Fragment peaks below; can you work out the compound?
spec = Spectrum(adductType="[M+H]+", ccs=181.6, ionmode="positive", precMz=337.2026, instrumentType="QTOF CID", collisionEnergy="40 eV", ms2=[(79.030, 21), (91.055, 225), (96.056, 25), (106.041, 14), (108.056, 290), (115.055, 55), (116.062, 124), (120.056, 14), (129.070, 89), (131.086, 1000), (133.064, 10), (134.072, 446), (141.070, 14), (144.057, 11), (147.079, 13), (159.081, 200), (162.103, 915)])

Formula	C20H24N4O
Smiles	Cc1ccc(C2CC2)c(C(=O)NC2CCCN(c3ncccn3)C2)c1
